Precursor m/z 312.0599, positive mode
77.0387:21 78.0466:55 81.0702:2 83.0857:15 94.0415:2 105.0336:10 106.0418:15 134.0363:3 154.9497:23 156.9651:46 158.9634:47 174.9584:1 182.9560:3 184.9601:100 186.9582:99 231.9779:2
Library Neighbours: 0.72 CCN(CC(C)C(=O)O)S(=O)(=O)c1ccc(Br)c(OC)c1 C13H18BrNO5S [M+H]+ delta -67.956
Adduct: [M+H]+
Formula: C14H18BrNO2
Precursor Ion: C14H19BrNO2+
Diagnostic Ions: 77.0387 = phenyl
Smiles: O=C(COc1ccccc1Br)NC1CCCCC1
Instrument: Bruker timsTOF Pro 2
Collision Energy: 40 eV
Ccs: 165.0
